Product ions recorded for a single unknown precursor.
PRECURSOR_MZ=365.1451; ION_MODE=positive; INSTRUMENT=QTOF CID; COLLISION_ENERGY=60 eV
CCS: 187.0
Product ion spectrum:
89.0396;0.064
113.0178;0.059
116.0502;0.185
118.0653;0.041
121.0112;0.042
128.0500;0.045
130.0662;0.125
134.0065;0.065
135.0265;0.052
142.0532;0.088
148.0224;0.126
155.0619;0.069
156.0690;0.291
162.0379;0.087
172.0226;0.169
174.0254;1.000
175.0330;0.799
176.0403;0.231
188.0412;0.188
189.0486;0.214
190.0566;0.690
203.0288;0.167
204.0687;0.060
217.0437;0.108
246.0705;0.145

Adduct [M+H]+ -> M = 365.1451 - 1.0073 = 364.1378 Da
10 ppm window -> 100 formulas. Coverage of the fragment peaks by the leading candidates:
C19H25ClN2OS +0.6 ppm, 99%
C18H25N2O2PS +1.1 ppm, 99%
C17H21FN4O2S +2.5 ppm, 99%
C17H24N4OS2 -3.7 ppm, 99%
Although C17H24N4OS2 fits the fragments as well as C17H21FN4O2S does, the formula is C17H21FN4O2S (+2.5 ppm, RDBE 9).
With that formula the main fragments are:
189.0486 C10H9N2S+, loss of C7H13FN2O2
176.0403 C9H8N2S+, loss of C8H14FN2O2
175.0330 C9H7N2S+, loss of C8H15FN2O2
156.0690 C7H9FN2O+, loss of C10H13N2OS
142.0532 C6H7FN2O+, loss of C11H15N2OS
130.0662 C6H9FNO+, loss of C11H13N3OS
116.0502 C5H7FNO+, loss of C12H15N3OS
Fragment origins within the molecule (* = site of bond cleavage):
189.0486 *c1cccc(-n2ccnc2SC)c1
176.0403 *Sc1nccn1-c1cccc(*)c1
175.0330 *Sc1nccn1-c1cccc(*)c1
We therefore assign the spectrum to CNC(=O)CN(CCCF)C(=O)c1cccc(-n2ccnc2SC)c1, a compound of formula C17H21FN4O2S.
